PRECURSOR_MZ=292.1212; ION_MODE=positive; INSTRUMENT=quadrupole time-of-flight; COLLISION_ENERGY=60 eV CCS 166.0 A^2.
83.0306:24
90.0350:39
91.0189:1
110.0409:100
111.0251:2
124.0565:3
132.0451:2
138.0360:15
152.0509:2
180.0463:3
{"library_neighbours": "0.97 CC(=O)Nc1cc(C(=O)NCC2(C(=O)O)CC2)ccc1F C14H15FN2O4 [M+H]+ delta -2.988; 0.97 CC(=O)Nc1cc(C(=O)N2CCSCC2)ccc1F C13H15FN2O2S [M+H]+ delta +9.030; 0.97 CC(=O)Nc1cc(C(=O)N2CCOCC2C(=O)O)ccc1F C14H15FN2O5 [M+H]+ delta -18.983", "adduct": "[M+H]+", "formula": "C13H14FN5O2", "precursor_ion": "C13H15FN5O2+", "smiles": "CC(=O)Nc1cc(C(=O)Nc2nc(C)nn2C)ccc1F"}
